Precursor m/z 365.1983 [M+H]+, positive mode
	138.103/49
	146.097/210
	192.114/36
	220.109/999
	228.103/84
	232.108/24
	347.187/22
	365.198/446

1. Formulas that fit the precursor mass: C21H24N4O2 (+3.0 ppm), C13H28N6O4S (+4.8 ppm), C11H28N10S2 (-8.1 ppm); 46 CHNOPSFCl formulas within 10 ppm
2. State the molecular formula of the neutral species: C21H24N4O2
3. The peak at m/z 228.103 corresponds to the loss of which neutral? C7H11N3
4. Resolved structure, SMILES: Cc1c(C2CC2)n[nH]c1NC(=O)C1CC(=O)N(c2ccc3c(c2)CCC3)C1
5. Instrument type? Bruker timsTOF Pro 2
6. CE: 20 eV
7. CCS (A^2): 196.9
